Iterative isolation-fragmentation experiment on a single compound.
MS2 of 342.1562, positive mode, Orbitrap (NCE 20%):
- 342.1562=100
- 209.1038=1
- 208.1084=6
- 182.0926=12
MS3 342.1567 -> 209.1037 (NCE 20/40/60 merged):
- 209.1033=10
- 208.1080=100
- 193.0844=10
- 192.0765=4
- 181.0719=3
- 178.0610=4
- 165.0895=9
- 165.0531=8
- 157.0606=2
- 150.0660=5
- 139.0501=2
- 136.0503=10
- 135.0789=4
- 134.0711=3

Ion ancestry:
C17H20N5O3+ -(C8H7NO)-> C9H13N4O2+
Q: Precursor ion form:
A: [M+H]+
Q: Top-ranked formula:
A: C17H19N5O3
Q: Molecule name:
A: 2-[4-(4,6-dimethoxypyrimidin-2-yl)piperazin-1-yl]-1,3-benzoxazole
Q: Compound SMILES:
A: COc1cc(OC)nc(N2CCN(c3nc4ccccc4o3)CC2)n1
